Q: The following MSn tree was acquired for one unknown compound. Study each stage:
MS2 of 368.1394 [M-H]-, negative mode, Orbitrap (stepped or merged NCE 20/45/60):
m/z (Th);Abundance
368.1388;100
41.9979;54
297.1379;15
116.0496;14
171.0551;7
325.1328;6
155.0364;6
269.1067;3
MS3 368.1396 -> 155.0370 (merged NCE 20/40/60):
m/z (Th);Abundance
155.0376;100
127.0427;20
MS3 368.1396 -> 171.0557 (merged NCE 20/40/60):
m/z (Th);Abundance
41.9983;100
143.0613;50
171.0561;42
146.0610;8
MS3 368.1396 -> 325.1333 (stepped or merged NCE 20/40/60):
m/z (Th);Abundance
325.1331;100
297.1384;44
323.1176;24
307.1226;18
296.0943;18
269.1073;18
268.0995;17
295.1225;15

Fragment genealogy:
C23H18N3O2- -(C13H13N2O)-> C10H5NO-
C23H18N3O2- -(C13H11NO)-> C10H7N2O-
C23H18N3O2- -(CHNO)-> C22H17N2O-
Formula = C23H19N3O2
Class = Indoles
Smiles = O=C1NC(=O)C(c2cn3c4c(cccc24)CCC3)C1c1c[nH]c2ccccc12
Name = Tivantinib
